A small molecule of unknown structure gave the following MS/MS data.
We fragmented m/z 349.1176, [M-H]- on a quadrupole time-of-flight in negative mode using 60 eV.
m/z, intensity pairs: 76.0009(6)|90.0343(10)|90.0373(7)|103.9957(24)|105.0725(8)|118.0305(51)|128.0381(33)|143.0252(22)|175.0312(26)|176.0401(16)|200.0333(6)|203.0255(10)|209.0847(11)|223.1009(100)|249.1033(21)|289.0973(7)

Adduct [M-H]- -> M = 349.1176 + 1.0073 = 350.1249 Da
89 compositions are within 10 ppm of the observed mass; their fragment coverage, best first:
C11H17F3N8S -0.1 ppm, 98%
C13H15FN8O3 -0.7 ppm, 96%
C18H17F3N2O2 +1.9 ppm, 95%
C14H19N6O3P -2.1 ppm, 94%
C16H14N8O2 +2.6 ppm, 90%
Peak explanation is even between C18H17F3N2O2 and C11H17F3N8S. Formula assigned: C18H17F3N2O2 (+1.9 ppm, RDBE 10).
So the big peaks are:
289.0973 C18H13N2O2-, loss of F3H3
249.1033 C16H13N2O-, loss of C2H3F3O
209.0847 C14H11NO-, loss of C4H5F3NO
175.0312 C9H4FN2O-, loss of C9H12F2O
143.0252 C8H3N2O-, loss of C10H13F3O
128.0381 C8H4N2-, loss of C10H12F3O2
103.9957 C3F2NO-, loss of C15H16FNO
90.0373 C3H5FNO-, loss of C15H11F2NO
90.0343 C6H4N-, loss of C12H12F3NO2
Fragment-to-structure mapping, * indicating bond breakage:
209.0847 *Cc1ccc(C(=O)Nc2ccc(*)cc2)cc1
90.0343 *Nc1ccc(*)cc1
What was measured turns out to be CCc1ccc(C(=O)Nc2ccc(C(=O)NCC(F)(F)F)cc2)cc1, i.e. C18H17F3N2O2.
